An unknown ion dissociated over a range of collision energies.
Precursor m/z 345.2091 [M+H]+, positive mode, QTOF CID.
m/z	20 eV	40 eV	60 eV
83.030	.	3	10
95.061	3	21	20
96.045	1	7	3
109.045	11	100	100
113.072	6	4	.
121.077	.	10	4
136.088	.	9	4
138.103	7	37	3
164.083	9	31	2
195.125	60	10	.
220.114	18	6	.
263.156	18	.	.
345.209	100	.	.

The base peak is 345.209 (C19H26FN4O+) when the collision energy is low and 109.045 (C7H6F+) when it is high.
Major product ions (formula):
263.156 C15H20FN2O+, 220.114 C13H15FNO+, 195.125 C9H15N4O+, 164.083 C8H10N3O+, 109.045 C7H6F+, 95.061 C5H7N2+
What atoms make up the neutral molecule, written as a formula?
C19H25FN4O
Any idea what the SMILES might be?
CC(CCc1ccccc1F)NC1CC(=O)N(C)C1c1ccnn1C
